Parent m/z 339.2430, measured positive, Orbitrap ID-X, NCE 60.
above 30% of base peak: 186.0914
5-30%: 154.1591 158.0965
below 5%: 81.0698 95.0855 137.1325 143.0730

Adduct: [M+H]+
Neutral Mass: 338.2358
Fragments: 186.0914 C12H12NO+; 158.0965 C11H12N+; 154.1591 C10H20N+
Formula: C22H30N2O
Groups: tertiary amine, benzene ring, pyridine, pyrrolidine
Name: 2,8-dimethyl-3-[(1,3,3-trimethyl-6-azabicyclo[3.2.1]oct-6-yl)methyl]-4-quinolinol
Smiles: Cc1[nH]c2c(C)cccc2c(=O)c1CN1CC2(C)CC1CC(C)(C)C2
